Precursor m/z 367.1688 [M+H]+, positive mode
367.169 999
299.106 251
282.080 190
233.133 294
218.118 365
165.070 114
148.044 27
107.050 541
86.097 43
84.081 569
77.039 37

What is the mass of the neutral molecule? 366.1613. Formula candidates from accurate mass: C18H26N2O4S (+0.5 ppm), C13H27ClN6O2S (+2.9 ppm), C17H29Cl2FN2O (-7.0 ppm); 75 CHNOPSFCl formulas within 10 ppm. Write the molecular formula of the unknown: C18H26N2O4S. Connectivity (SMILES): O=C(Cc1ccc(O)cc1)N1CCCC(S(=O)(=O)NC2CCCC2)C1. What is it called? N-cyclopentyl-1-[2-(4-hydroxyphenyl)acetyl]piperidine-3-sulfonamide. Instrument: Bruker timsTOF Pro 2. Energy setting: stepped 20/40/60 eV. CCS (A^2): 188.0.
